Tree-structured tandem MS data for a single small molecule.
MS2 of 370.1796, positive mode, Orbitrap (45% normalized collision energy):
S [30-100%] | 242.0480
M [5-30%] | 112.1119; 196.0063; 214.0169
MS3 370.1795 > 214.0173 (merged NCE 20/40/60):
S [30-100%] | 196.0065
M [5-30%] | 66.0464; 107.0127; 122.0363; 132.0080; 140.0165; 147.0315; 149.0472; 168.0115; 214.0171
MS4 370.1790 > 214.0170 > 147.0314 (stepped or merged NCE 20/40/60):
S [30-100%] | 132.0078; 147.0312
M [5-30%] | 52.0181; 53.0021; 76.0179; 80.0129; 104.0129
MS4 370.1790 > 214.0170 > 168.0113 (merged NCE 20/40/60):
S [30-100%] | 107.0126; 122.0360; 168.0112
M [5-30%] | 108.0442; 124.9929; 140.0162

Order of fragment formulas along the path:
C17H28N3O4S+ -(C9H20N2)-> C8H8NO4S+ -(H3O2S)-> C8H5NO2+
C17H28N3O4S+ -(C9H20N2)-> C8H8NO4S+ -(CH2O2)-> C7H6NO2S+
Q: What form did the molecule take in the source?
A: [M+H]+
Q: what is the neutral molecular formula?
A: C17H27N3O4S
Q: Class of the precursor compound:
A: Benzene and substituted derivatives / Benzoic acids and derivatives
Q: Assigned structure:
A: CCN1CCCC1CNC(=O)c1cc(S(=O)(=O)CC)c(N)cc1OC
Q: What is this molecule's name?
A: amisulpride
